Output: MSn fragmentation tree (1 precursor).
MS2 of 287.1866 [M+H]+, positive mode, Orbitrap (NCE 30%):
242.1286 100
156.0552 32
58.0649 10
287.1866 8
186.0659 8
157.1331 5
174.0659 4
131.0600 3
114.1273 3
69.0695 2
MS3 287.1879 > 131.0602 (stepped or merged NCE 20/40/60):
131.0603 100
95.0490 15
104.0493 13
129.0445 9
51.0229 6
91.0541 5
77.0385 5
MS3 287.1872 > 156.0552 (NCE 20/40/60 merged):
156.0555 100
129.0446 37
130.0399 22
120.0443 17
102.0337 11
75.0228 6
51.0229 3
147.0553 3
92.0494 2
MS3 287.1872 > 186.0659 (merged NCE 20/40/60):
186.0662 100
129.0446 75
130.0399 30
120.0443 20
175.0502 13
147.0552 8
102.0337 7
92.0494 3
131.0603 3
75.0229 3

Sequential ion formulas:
C16H23N4O+ -(C8H16N2O)-> C8H7N2+
C16H23N4O+ -(C7H17NO)-> C9H6N3+
C16H23N4O+ -(C6H15N)-> C10H8N3O+
Give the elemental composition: C16H22N4O. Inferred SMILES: CN(C)CC(NC(=O)c1nncc2ccccc12)C(C)C.
